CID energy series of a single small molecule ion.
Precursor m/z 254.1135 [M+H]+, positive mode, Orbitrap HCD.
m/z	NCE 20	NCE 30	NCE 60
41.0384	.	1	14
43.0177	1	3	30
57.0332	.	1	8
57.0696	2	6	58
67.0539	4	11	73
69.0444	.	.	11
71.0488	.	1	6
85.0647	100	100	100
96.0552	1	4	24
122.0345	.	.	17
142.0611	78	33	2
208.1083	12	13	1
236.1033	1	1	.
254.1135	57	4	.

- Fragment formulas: 208.1083 C10H14N3O2+; 142.0611 C5H8N3O2+; 122.0345 C5H4N3O+; 96.0552 C4H6N3+; 85.0647 C5H9O+; 69.0444 C3H5N2+; 67.0539 C5H7+; 57.0696 C4H9+
- Assigned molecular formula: C11H15N3O4
- Structural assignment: O=C(O)Cn1cc(NC(=O)C2CCCCO2)cn1
